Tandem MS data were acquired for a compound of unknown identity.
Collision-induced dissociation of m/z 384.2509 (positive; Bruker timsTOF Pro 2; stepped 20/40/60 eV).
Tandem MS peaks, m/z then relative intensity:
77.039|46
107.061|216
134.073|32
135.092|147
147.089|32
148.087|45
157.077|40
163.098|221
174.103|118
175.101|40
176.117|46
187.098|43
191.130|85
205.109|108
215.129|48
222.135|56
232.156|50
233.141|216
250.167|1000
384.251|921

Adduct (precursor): [M+H]+. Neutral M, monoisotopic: 383.2434. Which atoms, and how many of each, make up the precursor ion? C20H30N7O+. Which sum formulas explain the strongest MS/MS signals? 250.167 C12H20N5O+, 163.098 C8H11N4+, 107.061 C6H7N2+. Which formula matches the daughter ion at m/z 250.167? C12H20N5O+. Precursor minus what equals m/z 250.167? C8H10N2. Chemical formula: C20H29N7O. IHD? 10. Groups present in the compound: amide; secondary amine; aniline nitrogen; pyrrolidine; pyrazole; pyrimidine. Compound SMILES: C1CC(NCc2cc(C3CCC3)[nH]n2)CN1c1nc(C(=O)NC)nc(C)c1C.
